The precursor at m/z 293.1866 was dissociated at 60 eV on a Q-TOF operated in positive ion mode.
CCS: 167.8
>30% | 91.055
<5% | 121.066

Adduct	[M+H]+
Neutral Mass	292.1787
Candidate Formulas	C16H24N2O3 (+2.2 ppm), C14H29O4P (-3.5 ppm), C14H21FN6 (-6.3 ppm), C9H21FN8O2 (+7.4 ppm), C16H27ClF2 (+8.2 ppm); 13 CHNOPSFCl formulas within 10 ppm
Formula	C16H24N2O3
Smiles	CCC(C(=O)O)N1CCN(Cc2ccccc2OC)CC1
